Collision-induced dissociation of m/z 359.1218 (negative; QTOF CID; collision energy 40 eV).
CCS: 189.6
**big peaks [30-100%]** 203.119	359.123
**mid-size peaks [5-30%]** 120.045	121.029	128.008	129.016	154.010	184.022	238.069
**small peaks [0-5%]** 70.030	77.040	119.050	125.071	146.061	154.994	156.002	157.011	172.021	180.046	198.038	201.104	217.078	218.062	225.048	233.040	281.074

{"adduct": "[M-H]-", "neutral_mass": "360.1285", "fragments": "238.069 C12H10F2NO2-; 203.119 C12H15N2O-; 184.022 C8H4F2NO2-; 129.016 C6H3F2O-; 121.029 C7H5O2-", "formula": "C19H18F2N2O3", "smiles": "O=C(NC1CCN(C(=O)c2cc(F)c(O)c(F)c2)CC1)c1ccccc1"}
